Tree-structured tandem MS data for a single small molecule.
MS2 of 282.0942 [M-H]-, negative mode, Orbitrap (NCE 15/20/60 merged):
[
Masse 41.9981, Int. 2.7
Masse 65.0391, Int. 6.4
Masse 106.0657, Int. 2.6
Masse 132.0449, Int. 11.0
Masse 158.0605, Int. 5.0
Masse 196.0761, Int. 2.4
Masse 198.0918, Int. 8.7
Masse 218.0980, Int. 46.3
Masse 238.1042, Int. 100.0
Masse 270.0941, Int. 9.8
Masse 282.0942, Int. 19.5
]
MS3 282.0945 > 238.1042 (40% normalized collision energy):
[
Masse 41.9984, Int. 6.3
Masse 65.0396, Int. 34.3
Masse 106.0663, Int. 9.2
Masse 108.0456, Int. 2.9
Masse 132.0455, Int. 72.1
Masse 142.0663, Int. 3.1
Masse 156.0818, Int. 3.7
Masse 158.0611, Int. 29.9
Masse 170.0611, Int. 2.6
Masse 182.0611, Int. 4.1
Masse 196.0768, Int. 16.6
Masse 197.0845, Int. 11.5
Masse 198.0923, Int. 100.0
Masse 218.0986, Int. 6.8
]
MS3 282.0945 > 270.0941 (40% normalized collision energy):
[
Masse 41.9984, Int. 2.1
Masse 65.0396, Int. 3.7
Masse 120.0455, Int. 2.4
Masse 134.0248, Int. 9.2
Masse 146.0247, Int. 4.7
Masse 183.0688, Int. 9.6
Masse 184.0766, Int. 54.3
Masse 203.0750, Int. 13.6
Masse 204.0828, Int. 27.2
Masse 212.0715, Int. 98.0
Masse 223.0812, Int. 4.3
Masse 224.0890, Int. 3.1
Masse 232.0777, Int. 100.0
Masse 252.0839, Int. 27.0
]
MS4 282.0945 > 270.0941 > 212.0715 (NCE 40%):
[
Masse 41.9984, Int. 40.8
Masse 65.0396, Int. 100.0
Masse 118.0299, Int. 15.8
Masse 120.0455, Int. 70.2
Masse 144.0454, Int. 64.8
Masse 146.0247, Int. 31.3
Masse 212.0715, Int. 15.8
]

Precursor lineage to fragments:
C14H14F2NO3- -(CO2)-> C13H14F2NO-
C14H14F2NO3- -(C)-> C13H14F2NO3-
What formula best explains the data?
C14H15F2NO3
Give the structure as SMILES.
CC(F)(F)C1(C(=O)Nc2cccc(CC(=O)O)c2)CC1
